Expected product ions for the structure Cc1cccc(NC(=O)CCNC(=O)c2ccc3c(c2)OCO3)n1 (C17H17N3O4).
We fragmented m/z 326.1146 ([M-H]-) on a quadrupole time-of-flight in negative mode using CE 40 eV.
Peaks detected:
s (>30%): 107.062 [C6H7N2-]
m (5-30%): 161.072 [C9H9N2O-]
w (<5%): 164.034 [C8H6NO3-]
CCS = 178.0
